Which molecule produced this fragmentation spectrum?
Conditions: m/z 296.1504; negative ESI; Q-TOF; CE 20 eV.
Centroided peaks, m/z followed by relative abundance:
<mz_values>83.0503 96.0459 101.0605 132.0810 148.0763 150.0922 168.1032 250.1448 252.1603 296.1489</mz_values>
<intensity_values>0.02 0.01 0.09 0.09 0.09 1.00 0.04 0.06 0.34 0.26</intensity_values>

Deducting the [M-H]- adduct from the precursor gives 296.1504 + 1.0073 = 297.1577 Da.
19 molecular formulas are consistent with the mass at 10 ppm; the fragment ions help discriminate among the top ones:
C15H23NO5 +0.2 ppm, 100%
C8H20FN7O4 +5.4 ppm, 100%
C13H20FN5O2 -8.2 ppm, 80%
C11H19N7O3 +9.2 ppm, 77%
C14H24N3O2P -9.9 ppm, 77%
Coverage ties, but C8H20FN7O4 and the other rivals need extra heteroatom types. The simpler C15H23NO5 is right (+0.2 ppm; RDBE 5).
Interpretation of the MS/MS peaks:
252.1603 C14H22NO3-, loss of carbon dioxide (CO2)
150.0922 C9H12NO-, loss of C6H10O4
148.0763 C9H10NO-, loss of C6H12O4
132.0810 C9H10N-, loss of C6H12O5
101.0605 C5H9O2-, loss of C10H13NO3
The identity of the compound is O=C(O)C1(C(=O)N2CCC(OCC3CCCO3)CC2)CC1, formula C15H23NO5.
